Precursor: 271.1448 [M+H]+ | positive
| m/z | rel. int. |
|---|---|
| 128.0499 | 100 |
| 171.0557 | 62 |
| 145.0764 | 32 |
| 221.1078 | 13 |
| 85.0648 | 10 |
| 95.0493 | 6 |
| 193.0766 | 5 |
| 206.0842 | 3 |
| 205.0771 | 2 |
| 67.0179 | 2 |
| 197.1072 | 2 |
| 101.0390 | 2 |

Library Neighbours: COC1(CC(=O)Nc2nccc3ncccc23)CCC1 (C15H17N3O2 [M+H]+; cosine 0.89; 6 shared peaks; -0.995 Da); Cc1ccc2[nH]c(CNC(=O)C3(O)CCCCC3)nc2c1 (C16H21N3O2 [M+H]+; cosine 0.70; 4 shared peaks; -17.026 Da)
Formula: C16H18N2O2
Precursor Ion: C16H19N2O2+
Smiles: COC1(CC(=O)Nc2cc3ccccc3cn2)CCC1
Instrument: Bruker timsTOF Pro 2
Collision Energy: 40 eV
Ccs: 163.2
